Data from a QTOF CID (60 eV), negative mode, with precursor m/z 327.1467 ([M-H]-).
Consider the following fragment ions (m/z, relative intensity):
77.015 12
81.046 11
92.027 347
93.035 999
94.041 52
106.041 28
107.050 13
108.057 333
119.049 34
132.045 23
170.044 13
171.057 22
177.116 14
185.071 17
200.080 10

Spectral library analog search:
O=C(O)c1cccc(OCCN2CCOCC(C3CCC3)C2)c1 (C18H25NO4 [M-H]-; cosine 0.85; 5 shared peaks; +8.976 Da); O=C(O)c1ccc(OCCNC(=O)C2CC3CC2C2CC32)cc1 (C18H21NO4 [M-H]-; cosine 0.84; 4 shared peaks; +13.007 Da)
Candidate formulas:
C9H22ClFN8O2 (+0.5 ppm), C17H20N4O3 (+1.3 ppm), C17H23ClF2N2 (+6.7 ppm); 44 CHNOPSFCl formulas within 10 ppm
Which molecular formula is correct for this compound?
C17H20N4O3
Q: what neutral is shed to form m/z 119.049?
C9H12N4O2
Output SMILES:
O=C(O)c1cccc(OCCN2CCN(c3ncccn3)CC2)c1
Name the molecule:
3-{2-[4-(pyrimidin-2-yl)piperazin-1-yl]ethoxy}benzoic acid
